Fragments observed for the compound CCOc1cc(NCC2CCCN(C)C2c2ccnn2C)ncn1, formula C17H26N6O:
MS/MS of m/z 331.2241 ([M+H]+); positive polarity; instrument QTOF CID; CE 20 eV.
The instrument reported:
  {110.0967, 12} C7H12N+
  {149.1077, 4} C9H13N2+
  {152.0824, 16} C7H10N3O+
  {180.1500, 60} C10H18N3+
  {192.1500, 10} C11H18N3+
  {300.1819, 14} C16H22N5O+
  {331.2246, 100} C17H27N6O+
CCS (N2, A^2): 179.7
